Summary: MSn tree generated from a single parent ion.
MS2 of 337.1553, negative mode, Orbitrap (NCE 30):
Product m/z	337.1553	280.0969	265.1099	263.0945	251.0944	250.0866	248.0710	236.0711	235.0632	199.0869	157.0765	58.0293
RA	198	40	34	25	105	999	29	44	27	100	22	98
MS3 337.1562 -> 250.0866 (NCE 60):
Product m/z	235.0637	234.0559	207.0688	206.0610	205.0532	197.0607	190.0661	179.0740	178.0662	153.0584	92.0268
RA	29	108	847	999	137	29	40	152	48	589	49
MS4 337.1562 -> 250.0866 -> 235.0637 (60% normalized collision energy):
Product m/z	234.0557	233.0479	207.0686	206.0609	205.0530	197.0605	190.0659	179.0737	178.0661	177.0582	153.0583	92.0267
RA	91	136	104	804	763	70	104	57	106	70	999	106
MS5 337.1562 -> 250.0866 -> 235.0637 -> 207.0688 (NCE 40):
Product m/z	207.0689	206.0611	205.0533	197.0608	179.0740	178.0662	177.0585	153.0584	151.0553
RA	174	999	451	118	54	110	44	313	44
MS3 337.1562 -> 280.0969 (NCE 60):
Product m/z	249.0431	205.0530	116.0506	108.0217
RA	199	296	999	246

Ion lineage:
C20H21N2O3- -(C4H9NO)-> C16H12NO2- -(CH3)-> C15H9NO2- -(CO)-> C14H9NO-
C20H21N2O3- -(C3H7N)-> C17H14NO3-
What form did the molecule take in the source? [M-H]-. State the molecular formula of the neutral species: C20H22N2O3. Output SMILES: COc1cccc(C(CNC(C)=O)c2c[nH]c3ccccc23)c1OC.
